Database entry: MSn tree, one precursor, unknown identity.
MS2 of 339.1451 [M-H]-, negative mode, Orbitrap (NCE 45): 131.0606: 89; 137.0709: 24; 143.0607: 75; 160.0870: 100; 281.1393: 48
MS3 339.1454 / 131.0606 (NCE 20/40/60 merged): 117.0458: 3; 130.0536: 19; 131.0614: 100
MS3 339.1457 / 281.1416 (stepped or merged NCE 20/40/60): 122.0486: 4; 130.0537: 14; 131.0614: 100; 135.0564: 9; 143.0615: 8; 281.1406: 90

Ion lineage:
C18H19N4O3-, minus C10H12N2O3 gives C8H7N2-
C18H19N4O3-, minus C2H2O2 gives C16H17N4O-
Determine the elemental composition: C18H20N4O3. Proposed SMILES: c12ccccc1nc(CCNC(=O)Cn1cc(OC)c(=O)cc1C)[nH]2. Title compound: EiM08-43218.
